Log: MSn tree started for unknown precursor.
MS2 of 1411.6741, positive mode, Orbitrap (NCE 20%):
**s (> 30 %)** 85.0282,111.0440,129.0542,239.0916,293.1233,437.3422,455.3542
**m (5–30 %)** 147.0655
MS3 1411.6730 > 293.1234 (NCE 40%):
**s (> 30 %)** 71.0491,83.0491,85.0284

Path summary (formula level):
C66H107O32+ -(C54H86O24)-> C12H21O8+
Q: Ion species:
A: [M+H]+
Q: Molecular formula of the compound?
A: C66H106O32
Q: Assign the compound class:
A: Prenol lipids / Terpene glycosides
Q: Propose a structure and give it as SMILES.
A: CC1OC(OC2C(C)OC(OC3C(OC(=O)C45CCC(C)(C)CC4C4=CCC6C7(C)CCC(OC8OC(C(=O)O)C(O)C(O)C8OC8OC(CO)C(O)C(OC9OC(C)C(O)C(O)C9O)C8O)C(C)(CO)C7CCC6(C)C4(C)CC5)OC(CO)C(O)C3O)C(O)C2O)C(O)C(O)C1O
